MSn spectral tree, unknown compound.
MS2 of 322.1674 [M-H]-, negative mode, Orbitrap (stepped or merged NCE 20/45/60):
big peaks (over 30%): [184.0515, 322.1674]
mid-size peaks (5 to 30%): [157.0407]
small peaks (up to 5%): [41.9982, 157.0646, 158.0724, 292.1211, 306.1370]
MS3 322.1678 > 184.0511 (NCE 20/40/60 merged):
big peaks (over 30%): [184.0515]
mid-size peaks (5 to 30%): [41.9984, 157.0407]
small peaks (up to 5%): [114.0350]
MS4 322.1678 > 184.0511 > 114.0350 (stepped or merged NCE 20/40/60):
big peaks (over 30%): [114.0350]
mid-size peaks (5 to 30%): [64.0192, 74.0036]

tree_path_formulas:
C18H20N5O- -(C8H14N2)-> C10H6N3O-
FORMULA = C18H21N5O
SMILES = Cn1cc(C(=O)Nc2cccc(-c3cn[nH]c3)c2)c(C(C)(C)C)n1
